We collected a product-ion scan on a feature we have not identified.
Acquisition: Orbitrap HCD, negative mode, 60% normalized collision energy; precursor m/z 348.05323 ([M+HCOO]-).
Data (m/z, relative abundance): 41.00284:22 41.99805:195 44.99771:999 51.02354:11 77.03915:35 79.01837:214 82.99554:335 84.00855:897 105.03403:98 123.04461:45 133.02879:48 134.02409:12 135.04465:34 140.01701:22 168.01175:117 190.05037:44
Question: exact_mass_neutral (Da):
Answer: 303.0565
Question: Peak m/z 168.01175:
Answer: C7H6NO2S-
Question: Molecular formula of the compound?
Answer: C15H13NO4S
Question: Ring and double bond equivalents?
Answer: 10
Question: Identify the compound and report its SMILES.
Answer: C(=O)(NCC(O)c1ccc(-c2ccco2)o1)c1cccs1
